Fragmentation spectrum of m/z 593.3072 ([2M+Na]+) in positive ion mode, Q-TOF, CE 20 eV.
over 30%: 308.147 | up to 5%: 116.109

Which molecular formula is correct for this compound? C14H23NO5. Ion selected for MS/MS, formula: C28H46N2NaO10+. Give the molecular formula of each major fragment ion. 308.147 C14H23NNaO5+. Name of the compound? 2-[4-(2,4,5-trimethyloxolane-3-carbonyl)morpholin-2-yl]acetic acid. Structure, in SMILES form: CC1OC(C)C(C(=O)N2CCOC(CC(=O)O)C2)C1C.
